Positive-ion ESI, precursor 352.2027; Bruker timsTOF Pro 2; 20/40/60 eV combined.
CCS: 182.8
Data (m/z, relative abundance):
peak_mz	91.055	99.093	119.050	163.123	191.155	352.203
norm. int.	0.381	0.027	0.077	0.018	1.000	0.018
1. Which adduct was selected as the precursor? [M+H]+
2. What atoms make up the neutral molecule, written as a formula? C21H25N3O2
3. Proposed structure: O=C(NC1COc2ccccc21)N1CCCN(Cc2ccccc2)CC1
